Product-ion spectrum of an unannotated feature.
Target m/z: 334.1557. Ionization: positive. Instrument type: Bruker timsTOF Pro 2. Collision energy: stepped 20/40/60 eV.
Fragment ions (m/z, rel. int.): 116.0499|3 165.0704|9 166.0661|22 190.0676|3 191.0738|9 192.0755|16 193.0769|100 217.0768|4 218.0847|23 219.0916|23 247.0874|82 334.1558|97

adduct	[M+H]+
neutral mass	333.1477
precursor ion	C20H20N3O2+
fragments	247.0874 C16H11N2O+; 219.0916 C15H11N2+; 218.0847 C15H10N2+; 217.0768 C15H9N2+
neutral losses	C4H9NO (morpholine) to 247.0874
formula	C20H19N3O2
rdbe	13
groups	amide; benzene ring; morpholine; pyrazole
name	4-[3-(5-phenyl-1H-pyrazol-1-yl)benzoyl]morpholine
smiles	O=C(c1cccc(-n2nccc2-c2ccccc2)c1)N1CCOCC1
